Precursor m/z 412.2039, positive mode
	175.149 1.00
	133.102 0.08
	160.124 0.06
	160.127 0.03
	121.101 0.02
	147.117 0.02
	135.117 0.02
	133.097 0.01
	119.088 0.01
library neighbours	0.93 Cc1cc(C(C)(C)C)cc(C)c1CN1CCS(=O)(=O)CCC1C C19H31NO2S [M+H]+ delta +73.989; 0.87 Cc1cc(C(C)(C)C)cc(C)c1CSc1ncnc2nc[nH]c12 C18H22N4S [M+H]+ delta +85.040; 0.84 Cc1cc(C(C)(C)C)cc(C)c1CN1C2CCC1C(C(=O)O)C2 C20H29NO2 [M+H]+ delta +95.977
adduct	[M+Na]+
neutral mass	389.2137
candidate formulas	C21H31N3O2S (+2.5 ppm), C15H34Cl2FN5O (+5.7 ppm), C13H30ClF2N7O2 (+7.5 ppm); 61 CHNOPSFCl formulas within 10 ppm
formula	C21H31N3O2S
fragments	175.149 C13H19+, 160.124 C12H16+
smiles	Cc1cc(C(C)(C)C)cc(C)c1CS(=O)(=O)c1nnc(C(C)C)n1C1CC1
instrument	Bruker timsTOF Pro 2
collision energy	40 eV
ccs	198.6
